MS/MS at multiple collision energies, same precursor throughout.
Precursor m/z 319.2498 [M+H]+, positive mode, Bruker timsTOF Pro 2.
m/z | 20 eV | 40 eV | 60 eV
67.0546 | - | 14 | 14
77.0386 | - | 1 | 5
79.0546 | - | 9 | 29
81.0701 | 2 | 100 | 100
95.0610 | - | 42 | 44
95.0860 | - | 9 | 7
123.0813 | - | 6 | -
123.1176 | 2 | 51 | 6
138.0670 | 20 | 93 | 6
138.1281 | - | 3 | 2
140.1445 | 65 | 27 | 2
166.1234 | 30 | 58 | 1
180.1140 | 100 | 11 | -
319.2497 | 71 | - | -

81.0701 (C6H9+) becomes the base peak at high energy, while 180.1140 (C9H14N3O+) holds that role at low energy.
fragments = 180.1140 C9H14N3O+, 166.1234 C10H16NO+, 140.1445 C9H18N+, 138.0670 C6H8N3O+, 123.1176 C9H15+, 95.0610 C5H7N2+, 81.0701 C6H9+, 79.0546 C6H7+
formula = C18H30N4O
smiles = CC1CC2CCCCC2N1C(=O)NCCc1ccn(C(C)C)n1
